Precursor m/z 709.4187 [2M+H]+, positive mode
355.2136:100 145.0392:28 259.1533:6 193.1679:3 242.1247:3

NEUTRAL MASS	354.2056
FORMULA	C20H26N4O2
SMILES	CC1(CC(=O)NC2CCCCC2NC(=O)c2cnc3cc[nH]c3c2)CC1
INSTRUMENT	Bruker timsTOF Pro 2
COLLISION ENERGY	stepped 20/40/60 eV
CCS	262.8
